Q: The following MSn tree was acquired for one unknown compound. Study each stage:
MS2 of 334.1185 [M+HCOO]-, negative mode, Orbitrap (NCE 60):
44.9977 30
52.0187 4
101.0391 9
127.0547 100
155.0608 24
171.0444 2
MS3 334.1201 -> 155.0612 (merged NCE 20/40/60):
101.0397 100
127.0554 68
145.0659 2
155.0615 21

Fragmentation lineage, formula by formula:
C19H16N3O3- -(C9H9NO3)-> C10H7N2-
FORMULA	C18H15N3O
SMILES	O=C(NCc1ccccc1)c1cnnc(-c2ccccc2)c1
